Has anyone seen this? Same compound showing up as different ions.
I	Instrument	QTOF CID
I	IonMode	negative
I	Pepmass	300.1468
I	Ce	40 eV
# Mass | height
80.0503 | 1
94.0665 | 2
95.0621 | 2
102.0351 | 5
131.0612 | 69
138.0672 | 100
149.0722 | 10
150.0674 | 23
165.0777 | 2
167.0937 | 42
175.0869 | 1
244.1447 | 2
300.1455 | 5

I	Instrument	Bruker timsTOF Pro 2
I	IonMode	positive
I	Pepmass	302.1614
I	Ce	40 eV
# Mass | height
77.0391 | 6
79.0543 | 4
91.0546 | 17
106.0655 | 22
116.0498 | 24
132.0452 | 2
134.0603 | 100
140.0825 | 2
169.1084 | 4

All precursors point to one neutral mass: 301.1541 from 300.1468 as [M-H]-, 301.1541 from 302.1614 as [M+H]+.
{"formula": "C15H19N5O2", "fragments": "from the [M-H]- precursor, 167.0937 C7H11N4O-, 150.0674 C7H8N3O-, 149.0722 C8H9N2O-, 138.0672 C6H8N3O-, 131.0612 C8H7N2-", "smiles": "CNc1ccccc1C(=O)N1CCCC(c2nc(=O)[nH][nH]2)C1"}
